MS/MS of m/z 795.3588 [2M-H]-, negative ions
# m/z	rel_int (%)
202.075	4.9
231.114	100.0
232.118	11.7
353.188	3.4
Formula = C22H26N2O5
Groups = carboxylic acid; amide; imide; benzene ring
Smiles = CCC1(c2ccc(NC(=O)C3(C(=O)O)CC4(CCC4)C3)cc2)CCC(=O)NC1=O
Instrument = Bruker timsTOF Pro 2
Collision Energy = 60 eV
Ccs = 278.4
